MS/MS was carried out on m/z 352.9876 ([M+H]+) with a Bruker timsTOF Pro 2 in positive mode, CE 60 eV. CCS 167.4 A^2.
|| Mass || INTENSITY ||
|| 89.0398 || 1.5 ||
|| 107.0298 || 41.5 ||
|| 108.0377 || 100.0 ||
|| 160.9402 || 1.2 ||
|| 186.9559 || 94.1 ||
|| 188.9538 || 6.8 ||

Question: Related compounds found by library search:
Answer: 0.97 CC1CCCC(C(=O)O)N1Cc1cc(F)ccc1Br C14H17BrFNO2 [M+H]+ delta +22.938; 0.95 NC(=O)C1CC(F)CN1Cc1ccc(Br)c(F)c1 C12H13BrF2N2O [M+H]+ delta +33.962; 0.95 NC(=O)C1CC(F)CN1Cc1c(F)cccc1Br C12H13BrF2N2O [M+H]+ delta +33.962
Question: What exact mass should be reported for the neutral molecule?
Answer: 351.9794
Question: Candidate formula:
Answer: C13H10BrFN4S
Question: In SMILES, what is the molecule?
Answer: Cn1ncc2c(SCc3ccc(F)c(Br)c3)ncnc21
Question: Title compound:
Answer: 4-{[(3-bromo-4-fluorophenyl)methyl]sulfanyl}-1-methyl-1H-pyrazolo[3,4-d]pyrimidine
